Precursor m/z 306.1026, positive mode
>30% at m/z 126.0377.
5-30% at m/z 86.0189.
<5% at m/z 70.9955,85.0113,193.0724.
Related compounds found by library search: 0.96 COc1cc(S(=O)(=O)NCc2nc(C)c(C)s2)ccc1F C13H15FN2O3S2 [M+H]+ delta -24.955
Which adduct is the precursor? [M+H]+
Possible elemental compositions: C7H21Cl2N7S (-1.0 ppm), C13H15N5O2S (+2.2 ppm), C10H14ClF2N7 (-4.6 ppm), C12H17ClF5N (-5.4 ppm); 47 CHNOPSFCl formulas within 10 ppm
Give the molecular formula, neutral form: C13H15N5O2S
Structural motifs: imidazole; thiazole; pyrimidine
Best-matching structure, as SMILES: Cc1nc(Cn2cnc3c2c(=O)n(C)c(=O)n3C)sc1C
Instrument: Bruker timsTOF Pro 2
Energy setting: 40 eV
CCS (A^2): 167.1
